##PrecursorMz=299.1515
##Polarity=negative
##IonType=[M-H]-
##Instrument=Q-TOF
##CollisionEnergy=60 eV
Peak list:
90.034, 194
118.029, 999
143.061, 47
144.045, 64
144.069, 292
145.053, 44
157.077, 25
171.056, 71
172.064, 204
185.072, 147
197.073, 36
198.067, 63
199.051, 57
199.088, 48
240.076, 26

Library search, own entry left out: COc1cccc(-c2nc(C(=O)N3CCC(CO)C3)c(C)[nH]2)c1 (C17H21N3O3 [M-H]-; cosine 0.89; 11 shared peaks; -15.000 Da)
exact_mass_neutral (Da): 300.1586
Best-fit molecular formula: C16H20N4O2
What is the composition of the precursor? C16H19N4O2-
Major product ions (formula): 199.088 C12H11N2O-, 199.051 C11H7N2O2-, 198.067 C11H8N3O-, 185.072 C11H9N2O-, 172.064 C10H8N2O-, 171.056 C10H7N2O-, 144.069 C9H8N2-, 143.061 C9H7N2-
Which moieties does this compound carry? amide; methoxy; secondary amine; benzene ring; piperazine; imidazole
Compound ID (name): 1-[2-(3-methoxyphenyl)-5-methyl-1H-imidazole-4-carbonyl]piperazine
Suggested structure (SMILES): COc1cccc(-c2nc(C(=O)N3CCNCC3)c(C)[nH]2)c1
